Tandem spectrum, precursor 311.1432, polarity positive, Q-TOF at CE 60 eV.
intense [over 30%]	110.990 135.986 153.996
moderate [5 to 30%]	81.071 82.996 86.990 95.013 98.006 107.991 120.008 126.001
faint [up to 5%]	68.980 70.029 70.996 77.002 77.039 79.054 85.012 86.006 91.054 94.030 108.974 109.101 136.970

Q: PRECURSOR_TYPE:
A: [M+H]+
Q: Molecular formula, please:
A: C15H22N2O3S
Q: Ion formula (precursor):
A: C15H23N2O3S+
Q: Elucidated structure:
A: C(=O)(c1cc(C(N)=O)cs1)N1CCCC1(CCC)COC
